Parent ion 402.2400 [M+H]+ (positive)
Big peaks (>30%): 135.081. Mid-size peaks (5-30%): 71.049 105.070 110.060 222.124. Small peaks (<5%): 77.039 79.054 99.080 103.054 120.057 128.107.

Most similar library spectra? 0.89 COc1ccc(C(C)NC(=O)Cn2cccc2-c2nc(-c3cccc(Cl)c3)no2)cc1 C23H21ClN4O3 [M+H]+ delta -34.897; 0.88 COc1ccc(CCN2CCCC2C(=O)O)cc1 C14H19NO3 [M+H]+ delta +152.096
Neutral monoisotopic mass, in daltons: 401.2315
Formulas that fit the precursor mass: C22H31N3O4 (+3.2 ppm), C12H29F2N9O4 (+4.2 ppm), C20H31N7S (-8.6 ppm), C16H36ClN3O6 (+8.6 ppm); 59 CHNOPSFCl formulas within 10 ppm
Q: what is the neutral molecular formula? C22H31N3O4
Label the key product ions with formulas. 135.081 C9H11O+, 105.070 C8H9+, 71.049 C4H7O+
What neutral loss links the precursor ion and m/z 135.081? C13H21N3O3
Output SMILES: CCOC1(c2nc(C3CCCO3)no2)CCN(C(C)c2cccc(OC)c2)CC1
Identified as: 4-ethoxy-1-[1-(3-methoxyphenyl)ethyl]-4-{3-[(2R)-oxolan-2-yl]-1,2,4-oxadiazol-5-yl}piperidine
Which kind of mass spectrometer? Bruker timsTOF Pro 2
Which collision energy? 40 eV
CCS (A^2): 196.6
